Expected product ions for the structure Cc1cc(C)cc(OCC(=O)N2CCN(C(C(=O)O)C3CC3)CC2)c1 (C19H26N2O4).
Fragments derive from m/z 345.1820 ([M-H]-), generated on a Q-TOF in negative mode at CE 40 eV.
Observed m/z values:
<mz>189.1412 183.1139 161.0614 121.0661 96.0811</mz>
<intensity>32 146 173 999 29</intensity>
<assignment>"C12H17N2-" "C9H15N2O2-" "C10H9O2-" "C8H9O-" "C6H10N-"</assignment>
